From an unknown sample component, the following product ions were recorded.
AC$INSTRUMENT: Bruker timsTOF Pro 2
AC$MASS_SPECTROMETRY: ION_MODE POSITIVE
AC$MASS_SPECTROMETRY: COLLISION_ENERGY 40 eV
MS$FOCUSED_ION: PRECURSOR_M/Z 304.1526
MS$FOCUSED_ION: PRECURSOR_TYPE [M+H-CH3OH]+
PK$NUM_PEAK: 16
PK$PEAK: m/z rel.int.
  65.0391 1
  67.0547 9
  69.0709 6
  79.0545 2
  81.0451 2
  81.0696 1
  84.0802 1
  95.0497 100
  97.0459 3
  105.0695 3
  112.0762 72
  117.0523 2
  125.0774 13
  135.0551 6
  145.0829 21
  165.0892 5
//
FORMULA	C16H24F3NO3
SMILES	COC(=O)C1CCCC1NC(=O)CC1CCC(C(F)(F)F)CC1
